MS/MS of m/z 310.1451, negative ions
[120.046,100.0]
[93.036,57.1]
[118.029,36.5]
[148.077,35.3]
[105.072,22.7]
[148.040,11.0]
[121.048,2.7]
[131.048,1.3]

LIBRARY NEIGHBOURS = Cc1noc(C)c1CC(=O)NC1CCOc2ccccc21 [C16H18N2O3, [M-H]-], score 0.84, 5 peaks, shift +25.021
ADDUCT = [M-H]-
NEUTRAL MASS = 311.1521
FORMULA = C19H21NO3
GROUPS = amide, alcohol, benzene ring
SMILES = Cc1ccccc1CC(=O)NC1c2ccccc2OCC1CO
NAME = rac-N-[(3R,4R)-3-(hydroxymethyl)-3,4-dihydro-2H-1-benzopyran-4-yl]-2-(2-methylphenyl)acetamide
INSTRUMENT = Bruker timsTOF Pro 2
COLLISION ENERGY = 40 eV
CCS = 173.9
